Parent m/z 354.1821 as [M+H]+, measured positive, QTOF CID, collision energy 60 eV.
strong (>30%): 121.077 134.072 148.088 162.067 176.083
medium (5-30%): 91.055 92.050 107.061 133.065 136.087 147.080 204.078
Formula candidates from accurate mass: C20H23N3O3 (+2.5 ppm), C19H28ClNO3 (-2.7 ppm), C17H27N3O3S (-7.0 ppm); 45 CHNOPSFCl formulas within 10 ppm
Molecular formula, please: C20H23N3O3
DBE: 11
Which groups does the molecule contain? amide, lactam, benzene ring, pyridine
What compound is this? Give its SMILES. CCC(C)c1ccccc1OCC(=O)N1CC(=O)Nc2c(C)ccnc21
